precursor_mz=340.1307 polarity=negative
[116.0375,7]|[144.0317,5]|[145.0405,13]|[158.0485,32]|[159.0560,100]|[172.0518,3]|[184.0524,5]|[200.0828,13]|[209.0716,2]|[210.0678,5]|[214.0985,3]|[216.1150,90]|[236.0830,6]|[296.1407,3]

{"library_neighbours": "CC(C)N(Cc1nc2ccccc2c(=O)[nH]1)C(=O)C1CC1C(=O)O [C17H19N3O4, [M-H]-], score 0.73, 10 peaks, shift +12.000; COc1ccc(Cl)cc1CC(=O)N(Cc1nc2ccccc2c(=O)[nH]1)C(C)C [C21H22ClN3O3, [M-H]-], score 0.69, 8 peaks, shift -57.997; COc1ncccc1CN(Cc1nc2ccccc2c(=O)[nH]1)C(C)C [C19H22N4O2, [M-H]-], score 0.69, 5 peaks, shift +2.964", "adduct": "[M-H]-", "formula": "C18H19N3O4", "fragments": "296.1407 C17H18N3O2-, 236.0830 C14H10N3O-, 216.1150 C12H14N3O-, 200.0828 C11H10N3O-, 184.0524 C10H6N3O-, 159.0560 C9H7N2O-, 158.0485 C9H6N2O-, 145.0405 C8H5N2O-", "groups": "carboxylic acid; tertiary amine; benzene ring; furan; pyrimidine", "smiles": "CC(C)N(Cc1nc2ccccc2c(=O)[nH]1)Cc1ccc(C(=O)O)o1", "instrument": "Bruker timsTOF Pro 2", "collision_energy": "40 eV", "ccs": "181.1"}
